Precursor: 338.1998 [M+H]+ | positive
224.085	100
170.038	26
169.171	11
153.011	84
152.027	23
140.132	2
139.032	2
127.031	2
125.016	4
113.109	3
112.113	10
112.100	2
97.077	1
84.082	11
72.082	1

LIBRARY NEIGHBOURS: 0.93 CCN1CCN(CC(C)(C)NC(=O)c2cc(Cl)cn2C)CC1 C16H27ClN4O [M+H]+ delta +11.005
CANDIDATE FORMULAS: C13H25F2N5O3 (-0.1 ppm), C18H28ClN3O (+1.3 ppm), C15H29ClFN3O2 (-2.1 ppm), C16H24FN5O2 (+3.3 ppm), C11H25ClFN9 (+5.9 ppm); 23 CHNOPSFCl formulas within 10 ppm
FORMULA: C18H28ClN3O
PRECURSOR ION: C18H29ClN3O+
SMILES: CCN1CCN(CC(C)(C)NC(=O)c2ccc(C)cc2Cl)CC1
INSTRUMENT: Bruker timsTOF Pro 2
COLLISION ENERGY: 40 eV
CCS: 182.0
